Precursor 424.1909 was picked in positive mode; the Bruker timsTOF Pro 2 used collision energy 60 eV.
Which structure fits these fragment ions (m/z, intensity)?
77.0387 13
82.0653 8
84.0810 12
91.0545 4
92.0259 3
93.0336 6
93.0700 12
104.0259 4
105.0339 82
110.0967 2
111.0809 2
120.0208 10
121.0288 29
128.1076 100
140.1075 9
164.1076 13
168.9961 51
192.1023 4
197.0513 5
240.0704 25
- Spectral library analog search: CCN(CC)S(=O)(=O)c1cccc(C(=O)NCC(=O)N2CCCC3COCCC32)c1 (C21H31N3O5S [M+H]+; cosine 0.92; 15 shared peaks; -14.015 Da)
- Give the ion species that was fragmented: [M+H]+
- Which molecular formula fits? C20H29N3O5S
- Peaks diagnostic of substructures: 105.0339 = benzoyl; 84.0810 = tetrahydropyridinium (piperidine type); 77.0387 = phenyl
- Groups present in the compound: amide; alcohol; sulfonamide; benzene ring; piperidine; pyrrolidine
- Canonical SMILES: CCN(CC)S(=O)(=O)c1cccc(C(=O)NCC(=O)N2C3CCC2CC(O)C3)c1
